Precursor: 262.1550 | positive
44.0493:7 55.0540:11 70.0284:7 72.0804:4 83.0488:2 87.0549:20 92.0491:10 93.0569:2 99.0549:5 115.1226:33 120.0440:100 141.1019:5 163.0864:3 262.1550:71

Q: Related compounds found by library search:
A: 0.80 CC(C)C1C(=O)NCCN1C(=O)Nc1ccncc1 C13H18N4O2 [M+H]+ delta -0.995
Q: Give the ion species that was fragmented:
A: [M+H]+
Q: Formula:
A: C14H19N3O2
Q: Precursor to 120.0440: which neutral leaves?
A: C7H14N2O
Q: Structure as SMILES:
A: CCCC1C(=O)NCCN1C(=O)Cc1ccncc1
Q: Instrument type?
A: Orbitrap ID-X
Q: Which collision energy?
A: merged NCE 20/30/60
